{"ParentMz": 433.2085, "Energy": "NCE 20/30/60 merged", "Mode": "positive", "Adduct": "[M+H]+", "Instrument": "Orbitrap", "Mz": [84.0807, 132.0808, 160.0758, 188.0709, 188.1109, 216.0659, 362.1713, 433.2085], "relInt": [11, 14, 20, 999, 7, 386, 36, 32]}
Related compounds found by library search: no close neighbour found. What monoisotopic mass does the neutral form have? 432.2009. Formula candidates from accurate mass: C21H28N4O6 (+0.8 ppm), C14H31ClF2N8OS (+3.3 ppm), C16H29ClF4N6O (-3.5 ppm), C17H27F3N8S (-4.5 ppm), C21H31ClF2N2O3 (+4.9 ppm); 73 CHNOPSFCl formulas within 5 ppm. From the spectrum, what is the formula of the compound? C21H28N4O6. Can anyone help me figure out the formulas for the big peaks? 362.1713 C18H24N3O5+; 216.0659 C12H10NO3+; 188.0709 C11H10NO2+. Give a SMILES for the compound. Cc1c(CC(=O)NCCCCC(NC(=O)C(C)N)C(=O)O)c(=O)oc2cc(N)ccc12. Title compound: D-Ala-Lys-AMCA.
